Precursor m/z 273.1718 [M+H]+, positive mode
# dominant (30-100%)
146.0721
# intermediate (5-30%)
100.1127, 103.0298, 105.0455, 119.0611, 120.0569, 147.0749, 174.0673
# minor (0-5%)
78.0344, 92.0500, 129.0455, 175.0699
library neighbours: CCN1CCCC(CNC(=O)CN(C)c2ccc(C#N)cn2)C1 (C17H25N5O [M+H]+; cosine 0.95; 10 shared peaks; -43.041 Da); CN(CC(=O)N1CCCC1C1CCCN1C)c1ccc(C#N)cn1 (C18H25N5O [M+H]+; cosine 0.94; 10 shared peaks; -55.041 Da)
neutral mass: 272.1637
candidate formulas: C15H20N4O (+3.0 ppm), C13H25N2O2P (-3.1 ppm), C15H28S2 (+4.7 ppm), C10H20F4N4 (+7.8 ppm), C14H24O5 (+7.9 ppm); 11 CHNOPSFCl formulas within 10 ppm
formula: C15H20N4O
rdbe: 8
groups: amide; nitrile; pyridine; piperidine
smiles: CC(Nc1ncccc1C#N)C(=O)N1CCCCC1C
name: 2-{[1-(2-methylpiperidin-1-yl)-1-oxopropan-2-yl]amino}pyridine-3-carbonitrile
instrument: Bruker timsTOF Pro 2
collision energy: stepped 20/40/60 eV
ccs: 167.7
